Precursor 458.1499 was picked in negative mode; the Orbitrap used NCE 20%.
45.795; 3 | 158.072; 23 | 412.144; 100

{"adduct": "[M+HCOO]-", "candidate_formulas": "C18H25FN3O5P (+0.3 ppm), C20H23N5O3S (-1.1 ppm), C17H29F2NO4S2 (+2.6 ppm); 68 CHNOPSFCl formulas within 5 ppm", "formula": "C20H23N5O3S", "fragments": "412.144 C20H22N5O3S-", "smiles": "Cc1cc(-c2cccnc2)nn1CCNC(=O)c1ccc(S(=O)(=O)N(C)C)cc1"}
